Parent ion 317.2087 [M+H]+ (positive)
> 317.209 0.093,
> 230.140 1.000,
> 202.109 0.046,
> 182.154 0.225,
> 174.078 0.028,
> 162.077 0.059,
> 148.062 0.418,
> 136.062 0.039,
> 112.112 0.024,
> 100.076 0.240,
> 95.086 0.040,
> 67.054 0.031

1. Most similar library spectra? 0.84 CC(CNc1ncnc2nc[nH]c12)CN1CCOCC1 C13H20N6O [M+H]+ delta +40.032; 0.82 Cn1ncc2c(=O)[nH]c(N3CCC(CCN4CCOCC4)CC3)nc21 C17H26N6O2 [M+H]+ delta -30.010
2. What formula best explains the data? C16H24N6O
3. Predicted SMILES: c1nc(N2CCC(CCN3CCOCC3)CC2)c2cn[nH]c2n1
4. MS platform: Orbitrap ID-X
5. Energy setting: NCE 45
